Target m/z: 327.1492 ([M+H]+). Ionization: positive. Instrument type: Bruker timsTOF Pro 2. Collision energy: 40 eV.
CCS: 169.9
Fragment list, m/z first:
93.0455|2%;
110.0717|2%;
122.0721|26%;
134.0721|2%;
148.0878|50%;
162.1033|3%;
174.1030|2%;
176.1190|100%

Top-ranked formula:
C14H22N4O3S
Candidate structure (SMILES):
Cc1ccnc(N2CCCC(S(=O)(=O)N3CCOCC3)C2)n1
